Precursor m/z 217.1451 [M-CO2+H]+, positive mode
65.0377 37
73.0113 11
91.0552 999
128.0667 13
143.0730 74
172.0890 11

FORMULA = C13H16N4O2
SMILES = C(=O)(O)C(c1ccccc1)N(C)Cc1cn(C)nn1
NAME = 2-{methyl[(1-methyl-1H-1,2,3-triazol-4-yl)methyl]amino}-2-phenylacetic acid
INSTRUMENT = Bruker timsTOF Pro 2
COLLISION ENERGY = 40 eV
CCS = 148.7
